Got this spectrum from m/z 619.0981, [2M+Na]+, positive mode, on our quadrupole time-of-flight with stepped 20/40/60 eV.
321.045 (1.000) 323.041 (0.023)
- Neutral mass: 298.0543
- So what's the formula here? C13H15ClN2O2S
